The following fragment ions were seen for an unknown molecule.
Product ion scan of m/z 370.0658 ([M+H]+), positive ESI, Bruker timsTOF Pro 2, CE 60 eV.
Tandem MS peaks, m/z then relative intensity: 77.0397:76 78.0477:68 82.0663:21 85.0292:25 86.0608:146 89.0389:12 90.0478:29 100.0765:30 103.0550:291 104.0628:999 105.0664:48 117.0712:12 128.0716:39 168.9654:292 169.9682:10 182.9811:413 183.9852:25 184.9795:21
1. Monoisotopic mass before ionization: 369.0576
2. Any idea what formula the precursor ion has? C16H21BrNO4+
3. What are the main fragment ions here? 182.9811 C8H8Br+; 168.9654 C7H6Br+; 104.0628 C8H8+
4. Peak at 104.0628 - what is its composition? C8H8+
5. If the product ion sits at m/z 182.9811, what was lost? C8H13NO4
6. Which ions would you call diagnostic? 100.0765 = methylene-morpholinium, 77.0397 = phenyl
7. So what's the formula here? C16H20BrNO4
8. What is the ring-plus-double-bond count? 7
9. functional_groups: carboxylic acid, amide, benzene ring, morpholine, aryl bromide
10. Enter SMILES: CC(CC(=O)N1CCOC(CC(=O)O)C1)c1ccccc1Br
